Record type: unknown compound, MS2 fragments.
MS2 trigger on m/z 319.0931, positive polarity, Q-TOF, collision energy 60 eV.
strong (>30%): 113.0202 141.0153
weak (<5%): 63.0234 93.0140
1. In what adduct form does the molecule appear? [M+H]+
2. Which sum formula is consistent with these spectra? C13H16F2N2O3S
3. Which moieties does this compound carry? amide, sulfonamide, benzene ring, aryl fluoride
4. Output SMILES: C1CN(S(C)(=O)=O)CCCN1C(=O)c1ccc(F)cc1F
